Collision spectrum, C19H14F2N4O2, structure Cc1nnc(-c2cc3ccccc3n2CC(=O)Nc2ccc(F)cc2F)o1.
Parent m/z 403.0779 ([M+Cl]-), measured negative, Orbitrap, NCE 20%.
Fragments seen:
strong (>30%): 367.1011
medium (5-30%): 305.0842 347.0945
